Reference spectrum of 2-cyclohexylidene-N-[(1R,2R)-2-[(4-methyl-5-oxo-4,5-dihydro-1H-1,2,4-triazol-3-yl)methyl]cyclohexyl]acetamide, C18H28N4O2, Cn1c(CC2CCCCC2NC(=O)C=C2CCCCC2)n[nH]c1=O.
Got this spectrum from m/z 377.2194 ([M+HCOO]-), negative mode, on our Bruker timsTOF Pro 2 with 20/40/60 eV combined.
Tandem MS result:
209.140 46.6 = C10H17N4O-
235.121 6.3 = C11H15N4O2-
331.214 100.0 = C18H27N4O2-
CCS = 197.3
